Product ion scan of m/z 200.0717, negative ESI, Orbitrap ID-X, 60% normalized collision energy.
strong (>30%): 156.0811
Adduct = [M-H]-
Neutral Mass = 201.0790
Candidate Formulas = C12H11NO2 (0.0 ppm), C4H13ClFN5O (-1.4 ppm), C7H12ClN5 (+4.2 ppm), C7H14F3NS (-4.6 ppm); 5 CHNOPSFCl formulas within 5 ppm
Formula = C12H11NO2
Precursor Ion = C12H10NO2-
Smiles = Cc1ccc2cc(C(=O)O)c(C)nc2c1
